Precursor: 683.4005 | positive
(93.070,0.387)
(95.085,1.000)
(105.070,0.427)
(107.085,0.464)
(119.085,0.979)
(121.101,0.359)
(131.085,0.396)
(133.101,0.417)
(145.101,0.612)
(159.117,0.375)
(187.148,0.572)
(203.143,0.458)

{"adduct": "[M+H]+", "formula": "C36H58O12", "class": "Lipids and lipid-like molecules > Steroids and steroid derivatives", "groups": "carboxylic acid; alcohol; glycoside", "smiles": "CC1(C)CCC2(C(=O)O)C(O)CC3(C)C(=CCC4C5(C)CC(O)C(OC6OC(CO)C(O)C(O)C6O)C(CO)(CO)C5CCC43C)C2C1", "instrument": "Orbitrap ID-X", "collision_energy": "60% (normalized)"}
